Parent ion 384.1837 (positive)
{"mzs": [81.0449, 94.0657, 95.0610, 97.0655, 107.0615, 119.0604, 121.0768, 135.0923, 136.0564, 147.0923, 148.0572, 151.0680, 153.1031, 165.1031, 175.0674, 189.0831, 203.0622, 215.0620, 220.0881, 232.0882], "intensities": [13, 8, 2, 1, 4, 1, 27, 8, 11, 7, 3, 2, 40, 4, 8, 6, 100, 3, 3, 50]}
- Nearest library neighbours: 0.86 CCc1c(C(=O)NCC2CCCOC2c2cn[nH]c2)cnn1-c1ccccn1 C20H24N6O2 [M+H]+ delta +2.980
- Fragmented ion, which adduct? [M+H]+
- Formulas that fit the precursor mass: C20H22FN5O2 (+1.7 ppm), C13H27F2N7S2 (+7.0 ppm), C15H29NO10 (-7.1 ppm); 64 CHNOPSFCl formulas within 10 ppm
- Anyone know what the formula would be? C20H22FN5O2
- Rings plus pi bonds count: 12
- Substance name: rac-1-(4-fluorophenyl)-5-methyl-N-{[(2R,3S)-2-(1H-pyrazol-4-yl)oxan-3-yl]methyl}-1H-pyrazole-4-carboxamide
- What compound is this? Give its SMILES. Cc1c(C(=O)NCC2CCCOC2c2cn[nH]c2)cnn1-c1ccc(F)cc1
- MS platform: Bruker timsTOF Pro 2
- Collision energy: 40 eV
- CCS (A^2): 197.7
